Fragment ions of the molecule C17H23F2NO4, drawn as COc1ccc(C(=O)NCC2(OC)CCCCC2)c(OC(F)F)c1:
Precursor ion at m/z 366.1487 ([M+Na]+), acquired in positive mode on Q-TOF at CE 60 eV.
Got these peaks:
# Intense
95.0849 [C7H11+]	151.0394 [C8H7O3+]
# Moderate
67.0542 [C5H7+]	91.0580	92.0600	93.0699 [C7H9+]	95.0508	150.0573
# Faint
91.0524	95.0488 [C6H7O+]	123.0423 [C5H8NaO2+]	135.0464	160.0759 [C10H10NO+]	183.0475
